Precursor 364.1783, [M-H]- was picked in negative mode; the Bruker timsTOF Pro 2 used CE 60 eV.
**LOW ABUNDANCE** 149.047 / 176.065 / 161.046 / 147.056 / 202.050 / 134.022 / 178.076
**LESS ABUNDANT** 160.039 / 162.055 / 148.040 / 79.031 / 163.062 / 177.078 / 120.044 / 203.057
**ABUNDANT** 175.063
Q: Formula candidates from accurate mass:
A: C17H32FNO2S2 (-0.7 ppm), C11H25FN9O2P (+0.8 ppm), C20H23N5O2 (+1.1 ppm); 42 CHNOPSFCl formulas within 10 ppm
Q: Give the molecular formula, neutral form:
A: C20H23N5O2
Q: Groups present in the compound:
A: amide, benzene ring, pyrazole, pyrimidine
Q: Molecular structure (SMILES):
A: Cn1ncc2c(=O)[nH]c(CCC(=O)NCC3CCCc4ccccc43)nc21
